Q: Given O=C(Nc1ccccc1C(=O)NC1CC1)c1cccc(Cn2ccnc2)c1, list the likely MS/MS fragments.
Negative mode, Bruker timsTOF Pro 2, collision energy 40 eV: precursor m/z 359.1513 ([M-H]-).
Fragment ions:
INTENSE [above 30% of base peak]: 67.0302 [C3H3N2-], 145.0408 [C8H5N2O-], 157.0777 [C10H9N2-], 201.0670 [C11H9N2O2-], 240.1138, 276.1141 [C17H14N3O-], 301.1095 [C18H13N4O-]
MODERATE [5-30%]: 118.0301 [C7H4NO-], 208.0764 [C14H10NO-], 261.1019 [C17H13N2O-], 300.1036, 359.1508 [C21H19N4O2-]
FAINT [below 5%]: 161.0371 [C8H5N2O2-], 234.0782 [C15H10N2O-], 272.0831, 341.1375 [C21H17N4O-]
